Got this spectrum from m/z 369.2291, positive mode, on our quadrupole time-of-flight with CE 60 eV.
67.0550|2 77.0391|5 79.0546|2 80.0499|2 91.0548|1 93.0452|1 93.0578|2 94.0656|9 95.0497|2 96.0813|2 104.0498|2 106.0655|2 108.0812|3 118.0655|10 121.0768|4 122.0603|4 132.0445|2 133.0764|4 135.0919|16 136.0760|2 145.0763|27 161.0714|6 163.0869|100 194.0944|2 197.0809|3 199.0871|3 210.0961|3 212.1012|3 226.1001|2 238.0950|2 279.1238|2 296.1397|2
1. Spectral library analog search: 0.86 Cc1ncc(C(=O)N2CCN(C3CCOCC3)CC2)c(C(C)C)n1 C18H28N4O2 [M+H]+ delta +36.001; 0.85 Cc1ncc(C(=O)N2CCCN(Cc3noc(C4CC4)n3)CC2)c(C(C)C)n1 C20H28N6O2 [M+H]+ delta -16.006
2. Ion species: [M+H]+
3. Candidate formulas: C21H28N4O2 (+1.6 ppm), C20H33ClN2O2 (-3.3 ppm), C17H36O6S (-3.9 ppm), C18H29F5N2 (-8.9 ppm), C26H28N2 (-9.3 ppm); 41 CHNOPSFCl formulas within 10 ppm
4. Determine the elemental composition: C21H28N4O2
5. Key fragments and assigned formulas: 163.0869 C9H11N2O+, 161.0714 C9H9N2O+, 145.0763 C9H9N2+, 135.0919 C8H11N2+, 118.0655 C8H8N+
6. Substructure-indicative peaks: 77.0391 = phenyl
7. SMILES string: Cc1ncc(C(=O)Nc2ccc(C)c(C(=O)N(C)C(C)C)c2)c(C(C)C)n1
